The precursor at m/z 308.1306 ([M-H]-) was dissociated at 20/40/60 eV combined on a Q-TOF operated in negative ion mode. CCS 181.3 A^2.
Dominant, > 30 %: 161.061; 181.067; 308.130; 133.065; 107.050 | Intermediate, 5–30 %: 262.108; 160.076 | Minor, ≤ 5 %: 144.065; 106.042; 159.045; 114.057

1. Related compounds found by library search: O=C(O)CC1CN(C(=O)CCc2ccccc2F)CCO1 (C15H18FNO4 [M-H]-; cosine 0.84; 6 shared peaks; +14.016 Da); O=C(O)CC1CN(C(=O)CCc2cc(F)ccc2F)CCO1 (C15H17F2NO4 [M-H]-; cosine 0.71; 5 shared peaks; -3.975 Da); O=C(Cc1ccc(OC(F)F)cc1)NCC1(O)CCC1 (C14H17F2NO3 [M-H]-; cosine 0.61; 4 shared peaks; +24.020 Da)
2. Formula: C16H20FNO4
3. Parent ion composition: C16H19FNO4-
4. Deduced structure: CC(Cc1ccccc1F)C(=O)N1CCOC(CC(=O)O)C1
